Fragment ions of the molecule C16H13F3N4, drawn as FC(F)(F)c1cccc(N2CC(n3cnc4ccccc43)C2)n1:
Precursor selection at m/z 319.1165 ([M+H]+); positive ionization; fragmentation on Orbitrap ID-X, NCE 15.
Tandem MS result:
201.0635 22 C9H8F3N2+
319.1167 100 C16H14F3N4+
